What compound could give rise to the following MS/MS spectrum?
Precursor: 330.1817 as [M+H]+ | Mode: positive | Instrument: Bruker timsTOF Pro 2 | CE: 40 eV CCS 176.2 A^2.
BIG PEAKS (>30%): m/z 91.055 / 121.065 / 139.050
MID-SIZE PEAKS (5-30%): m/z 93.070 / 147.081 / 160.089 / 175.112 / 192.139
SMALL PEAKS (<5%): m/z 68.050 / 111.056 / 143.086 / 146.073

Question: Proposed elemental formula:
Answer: C18H23N3O3
Question: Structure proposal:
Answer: COc1ccccc1CC1CCCN1C(=O)CCc1nc(C)no1
